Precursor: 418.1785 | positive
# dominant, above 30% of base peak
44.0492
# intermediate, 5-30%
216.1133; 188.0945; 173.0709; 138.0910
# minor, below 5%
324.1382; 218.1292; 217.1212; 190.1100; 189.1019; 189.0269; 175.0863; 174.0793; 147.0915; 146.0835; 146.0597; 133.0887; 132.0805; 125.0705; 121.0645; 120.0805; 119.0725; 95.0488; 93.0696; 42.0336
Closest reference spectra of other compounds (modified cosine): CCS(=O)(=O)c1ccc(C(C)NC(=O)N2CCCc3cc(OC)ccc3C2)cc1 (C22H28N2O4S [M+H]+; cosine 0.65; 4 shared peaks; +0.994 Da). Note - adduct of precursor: [M+H]+. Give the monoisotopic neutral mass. 417.1722. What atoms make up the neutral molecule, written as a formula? C21H27N3O4S. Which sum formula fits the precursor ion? C21H28N3O4S+. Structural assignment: CCCS(=O)(=O)N1CCc2ccc(NC(=O)NCCOc3ccccc3)cc2C1. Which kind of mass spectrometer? Orbitrap ID-X. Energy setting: NCE 60.
